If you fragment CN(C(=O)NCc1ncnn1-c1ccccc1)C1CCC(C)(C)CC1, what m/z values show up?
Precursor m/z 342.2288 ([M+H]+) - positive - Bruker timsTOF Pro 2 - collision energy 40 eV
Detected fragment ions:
"M/Z","rel. int. [%]","assignment"
"69.071","6","C5H9+"
"111.117","9","C8H15+"
"131.061","10",""
"142.160","10","C9H20N+"
"158.072","100","C9H8N3+"
"201.078","29","C10H9N4O+"
